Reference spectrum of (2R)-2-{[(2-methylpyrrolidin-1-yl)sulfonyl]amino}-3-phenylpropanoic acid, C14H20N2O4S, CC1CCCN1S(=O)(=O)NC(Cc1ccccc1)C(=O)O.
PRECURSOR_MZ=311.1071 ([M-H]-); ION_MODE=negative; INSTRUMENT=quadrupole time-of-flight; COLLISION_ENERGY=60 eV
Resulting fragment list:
118.066/100
116.051/73
64.971/29
79.956/15
91.056/10
63.962/9
Collision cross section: 171.0
